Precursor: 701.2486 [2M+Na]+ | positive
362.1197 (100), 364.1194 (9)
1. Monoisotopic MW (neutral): 339.1304
2. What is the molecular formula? C17H22FNO3S
3. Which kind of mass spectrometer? Bruker timsTOF Pro 2
4. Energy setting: 60 eV
5. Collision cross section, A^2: 257.9
